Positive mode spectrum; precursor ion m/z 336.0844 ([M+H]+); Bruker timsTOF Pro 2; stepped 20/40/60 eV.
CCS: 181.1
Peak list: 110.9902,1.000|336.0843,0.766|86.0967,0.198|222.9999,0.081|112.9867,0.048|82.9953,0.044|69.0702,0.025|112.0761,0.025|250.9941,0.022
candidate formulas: C8H19Cl2N5O5 (+2.4 ppm), C15H17N3O2S2 (+2.7 ppm), C12H16ClF2N5S (-3.5 ppm), C9H14ClN7O5 (+7.8 ppm); 88 CHNOPSFCl formulas within 10 ppm
formula: C15H17N3O2S2
groups: amide; pyrrolidine; thiophene; thiazole
smiles: CC1CCCN1C(=O)Cc1csc(NC(=O)c2cccs2)n1
name: N-{4-[2-(2-methylpyrrolidin-1-yl)-2-oxoethyl]-1,3-thiazol-2-yl}thiophene-2-carboxamide
